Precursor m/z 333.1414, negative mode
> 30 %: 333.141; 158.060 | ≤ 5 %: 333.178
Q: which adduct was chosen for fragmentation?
[M-H]-
What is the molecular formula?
C18H20F2N2O2
Functional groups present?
amide; benzene ring; pyridine
Elucidated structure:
c12ccccc1c(=O)[nH]c(C(=O)NC1CCC(C(F)F)CC1)c2C
Instrument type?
Orbitrap ID-X
Which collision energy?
NCE 20%
